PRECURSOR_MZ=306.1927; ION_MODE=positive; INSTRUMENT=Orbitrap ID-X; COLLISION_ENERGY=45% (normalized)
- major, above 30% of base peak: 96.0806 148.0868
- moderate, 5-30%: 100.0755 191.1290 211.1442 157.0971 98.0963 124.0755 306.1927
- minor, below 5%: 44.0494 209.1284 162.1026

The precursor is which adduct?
[M+H]+
Which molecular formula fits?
C15H23N5O2
Which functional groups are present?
amide, tertiary amine, aniline nitrogen, piperidine, morpholine, pyrimidine
Title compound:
1-(morpholin-4-yl)-2-{4-[(pyrimidin-4-yl)amino]piperidin-1-yl}ethan-1-one
Putative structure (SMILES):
O=C(CN1CCC(Nc2ccncn2)CC1)N1CCOCC1
